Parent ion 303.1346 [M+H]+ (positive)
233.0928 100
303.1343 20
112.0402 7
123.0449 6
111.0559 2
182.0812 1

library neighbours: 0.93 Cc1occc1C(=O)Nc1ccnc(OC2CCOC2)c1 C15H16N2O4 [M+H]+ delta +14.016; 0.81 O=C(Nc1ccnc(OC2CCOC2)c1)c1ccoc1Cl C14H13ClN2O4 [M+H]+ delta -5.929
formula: C16H18N2O4
precursor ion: C16H19N2O4+
groups: amide; pyridine; furan
smiles: Cc1cc(C(=O)Nc2ccnc(OC3CCOC3)c2)c(C)o1
instrument: Bruker timsTOF Pro 2
collision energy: 20 eV
ccs: 176.1
